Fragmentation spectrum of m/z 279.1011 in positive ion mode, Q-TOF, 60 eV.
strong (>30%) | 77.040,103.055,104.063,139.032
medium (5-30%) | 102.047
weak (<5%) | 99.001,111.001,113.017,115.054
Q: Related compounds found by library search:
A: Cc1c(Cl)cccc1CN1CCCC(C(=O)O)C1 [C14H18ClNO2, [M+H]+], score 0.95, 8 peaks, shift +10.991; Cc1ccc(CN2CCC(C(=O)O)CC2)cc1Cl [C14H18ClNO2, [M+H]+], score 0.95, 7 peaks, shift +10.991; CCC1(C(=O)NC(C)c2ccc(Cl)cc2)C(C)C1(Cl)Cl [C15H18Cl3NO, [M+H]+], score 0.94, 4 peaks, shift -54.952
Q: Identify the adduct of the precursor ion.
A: [M+H]+
Q: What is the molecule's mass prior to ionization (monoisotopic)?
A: 278.0934
Q: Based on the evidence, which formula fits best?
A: C13H15ClN4O
Q: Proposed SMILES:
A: c1(Cn2cc(C(=O)N(C)C)nn2)ccc(Cl)cc1C
Q: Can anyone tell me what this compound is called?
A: 1-[(4-chloro-2-methylphenyl)methyl]-N,N-dimethyl-1H-1,2,3-triazole-4-carboxamide
